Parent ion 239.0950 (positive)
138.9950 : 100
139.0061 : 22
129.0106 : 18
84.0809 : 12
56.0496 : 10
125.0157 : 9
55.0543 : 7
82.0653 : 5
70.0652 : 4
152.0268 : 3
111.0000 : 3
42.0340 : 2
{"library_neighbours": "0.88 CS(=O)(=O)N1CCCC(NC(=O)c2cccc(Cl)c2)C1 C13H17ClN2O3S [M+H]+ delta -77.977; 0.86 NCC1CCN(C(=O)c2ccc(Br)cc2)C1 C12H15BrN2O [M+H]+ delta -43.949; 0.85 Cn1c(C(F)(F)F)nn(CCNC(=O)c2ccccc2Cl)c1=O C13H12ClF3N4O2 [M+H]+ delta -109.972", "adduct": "[M+H]+", "neutral_mass": "238.0873", "formula": "C12H15ClN2O", "smiles": "O=C(NCC1CCNC1)c1cccc(Cl)c1", "instrument": "Orbitrap ID-X", "collision_energy": "60% (normalized)"}
